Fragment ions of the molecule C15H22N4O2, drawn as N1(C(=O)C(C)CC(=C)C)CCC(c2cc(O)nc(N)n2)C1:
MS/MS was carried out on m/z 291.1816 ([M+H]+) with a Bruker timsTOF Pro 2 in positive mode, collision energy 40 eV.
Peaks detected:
30-100%	152.083 [C7H10N3O+]
5-30%	83.086 [C6H11+]; 108.045 [C6H6NO+]; 110.061 [C6H8NO+]; 150.067 [C7H8N3O+]; 181.109 [C8H13N4O+]
0-5%	122.061 [C7H8NO+]; 164.083 [C8H10N3O+]
Ion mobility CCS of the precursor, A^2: 165.2
